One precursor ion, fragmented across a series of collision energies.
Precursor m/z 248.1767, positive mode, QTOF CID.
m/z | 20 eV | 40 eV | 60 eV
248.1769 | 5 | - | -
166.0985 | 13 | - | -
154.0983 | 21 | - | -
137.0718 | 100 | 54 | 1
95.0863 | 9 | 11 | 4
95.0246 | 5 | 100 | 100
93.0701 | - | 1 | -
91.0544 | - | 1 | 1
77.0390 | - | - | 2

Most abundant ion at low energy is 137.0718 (C7H9N2O+); at high energy it is 95.0246 (C4H3N2O+).
1. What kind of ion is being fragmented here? [M+H-H2O]+
2. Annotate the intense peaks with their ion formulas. 166.0985 C8H12N3O+, 154.0983 C7H12N3O+, 137.0718 C7H9N2O+, 95.0863 C7H11+, 95.0246 C4H3N2O+
3. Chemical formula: C14H23N3O2
4. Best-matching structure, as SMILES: CC(C)n1ccc(C(=O)NCC2(O)CCCC2C)n1
5. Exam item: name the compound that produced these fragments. N-[(1-hydroxy-2-methylcyclopentyl)methyl]-1-(propan-2-yl)-1H-pyrazole-3-carboxamide
